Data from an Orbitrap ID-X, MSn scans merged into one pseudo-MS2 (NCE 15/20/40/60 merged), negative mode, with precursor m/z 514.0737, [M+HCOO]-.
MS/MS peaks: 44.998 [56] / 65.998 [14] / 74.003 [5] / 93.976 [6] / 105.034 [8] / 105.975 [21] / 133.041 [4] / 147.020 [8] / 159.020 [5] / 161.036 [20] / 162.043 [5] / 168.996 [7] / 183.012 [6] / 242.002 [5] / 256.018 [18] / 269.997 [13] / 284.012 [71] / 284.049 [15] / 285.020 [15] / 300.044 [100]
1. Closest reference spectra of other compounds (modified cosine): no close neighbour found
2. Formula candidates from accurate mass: C23H18ClFN3O3P (-0.7 ppm), C22H19N3O5S2 (-2.4 ppm), C28H17F2NS2 (-3.3 ppm), C19H20ClF4NO4S (+3.7 ppm), C14H24Cl2F6NO3P (-4.3 ppm); 194 CHNOPSFCl formulas within 5 ppm
3. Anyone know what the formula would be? C22H19N3O5S2
4. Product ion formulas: 300.044 C14H10N3O3S-; 284.049 C14H10N3O2S-; 284.012 C13H6N3O3S-; 256.018 C12H6N3O2S-; 168.996 C7H5O3S-; 161.036 C8H5N2O2-; 105.975 C5NS-; 105.034 C7H5O-
5. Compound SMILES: s1c(-n2cnc3cc(OC)c(OC)cc32)cc(OCc2ccccc2S(C)(=O)=O)c1C#N
